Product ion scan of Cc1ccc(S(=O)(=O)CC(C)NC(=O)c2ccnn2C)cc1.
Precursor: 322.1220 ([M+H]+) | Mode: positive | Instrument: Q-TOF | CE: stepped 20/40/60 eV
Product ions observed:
abundant [>30%]: [109.040 [C5H5N2O+] 322.122 [C15H20N3O3S+]]
less abundant [5-30%]: [83.061 [C4H7N2+] 91.054 [C7H7+] 95.061 96.067 155.017 [C7H7O2S+] 166.098 [C8H12N3O+]]
low abundance [<5%]: [197.064 [C10H13O2S+]]
Ion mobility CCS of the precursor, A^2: 178.3
